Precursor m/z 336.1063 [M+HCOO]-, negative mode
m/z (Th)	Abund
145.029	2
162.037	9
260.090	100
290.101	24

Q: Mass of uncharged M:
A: 291.1082
Q: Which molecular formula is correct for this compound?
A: C13H16F3NO3
Q: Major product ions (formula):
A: 290.101 C13H15F3NO3-; 260.090 C12H13F3NO2-
Q: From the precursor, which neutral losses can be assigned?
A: CH2O2 (formic acid from the adduct) to 290.101
Q: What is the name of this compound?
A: 2-hydroxy-N-{2-hydroxy-1-[2-(trifluoromethyl)phenyl]ethyl}-2-methylpropanamide
Q: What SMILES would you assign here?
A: CC(C)(O)C(=O)NC(CO)c1ccccc1C(F)(F)F
Q: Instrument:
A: Bruker timsTOF Pro 2
Q: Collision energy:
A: 20 eV
Q: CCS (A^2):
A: 168.7
